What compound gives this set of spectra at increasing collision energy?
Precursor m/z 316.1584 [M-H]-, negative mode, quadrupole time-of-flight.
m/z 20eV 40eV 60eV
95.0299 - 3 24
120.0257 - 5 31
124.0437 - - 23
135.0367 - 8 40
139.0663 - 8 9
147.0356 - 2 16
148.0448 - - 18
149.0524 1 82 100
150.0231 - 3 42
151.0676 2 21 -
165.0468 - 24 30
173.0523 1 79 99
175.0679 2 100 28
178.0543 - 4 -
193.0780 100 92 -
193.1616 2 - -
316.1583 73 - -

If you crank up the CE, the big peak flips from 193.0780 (C10H10FN2O-) to 149.0524 (C8H6FN2-).
- Molecular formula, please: C16H20FN5O
- SMILES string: CC(C)c1nc(CN2CCC(=O)N(C)c3cc(F)ccc32)n[nH]1
